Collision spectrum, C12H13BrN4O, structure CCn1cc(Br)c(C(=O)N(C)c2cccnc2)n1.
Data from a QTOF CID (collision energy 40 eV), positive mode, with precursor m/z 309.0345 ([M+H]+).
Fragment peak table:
mz,intensity,formula
213.998,100,C7H9BrN3+
185.967,53,C5H5BrN3+
200.967,25,C6H6BrN2O+
172.935,23,C4H2BrN2O+
79.043,5,C5H5N+
229.109,2,C12H13N4O+
